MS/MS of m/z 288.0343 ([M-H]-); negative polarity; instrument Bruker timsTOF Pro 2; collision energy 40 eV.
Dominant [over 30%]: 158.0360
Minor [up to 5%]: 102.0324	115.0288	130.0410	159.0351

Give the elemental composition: C14H9ClFN3O. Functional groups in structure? amide, benzene ring, pyrazole, aryl fluoride, aryl chloride. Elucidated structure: O=C(Nc1ccc2cn[nH]c2c1)c1c(F)cccc1Cl.
